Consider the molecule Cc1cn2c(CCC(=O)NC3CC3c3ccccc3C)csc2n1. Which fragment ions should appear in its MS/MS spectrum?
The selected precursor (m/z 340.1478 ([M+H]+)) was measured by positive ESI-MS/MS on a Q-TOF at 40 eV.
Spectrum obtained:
m (5–30 %): [105.0701 [C8H9+]	133.0767	91.0543 [C7H7+]	148.1128 [C10H14N+]	210.0699 [C9H12N3OS+]]
s (> 30 %): [165.0487 [C8H9N2S+]	193.0436 [C9H9N2OS+]	340.1485 [C19H22N3OS+]	152.0407 [C7H8N2S+]	166.0564 [C8H10N2S+]	151.0330 [C7H7N2S+]	131.0859 [C10H11+]]
